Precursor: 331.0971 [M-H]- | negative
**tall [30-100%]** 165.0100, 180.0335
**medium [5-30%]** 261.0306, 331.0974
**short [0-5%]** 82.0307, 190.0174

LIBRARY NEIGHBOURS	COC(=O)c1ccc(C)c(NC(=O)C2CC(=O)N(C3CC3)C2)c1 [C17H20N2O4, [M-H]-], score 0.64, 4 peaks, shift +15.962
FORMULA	C16H17ClN4O2
SMILES	Cn1c(NC(=O)C2CC(=O)N(C3CC3)C2)nc2cc(Cl)ccc21
INSTRUMENT	Bruker timsTOF Pro 2
COLLISION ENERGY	40 eV
CCS	182.7
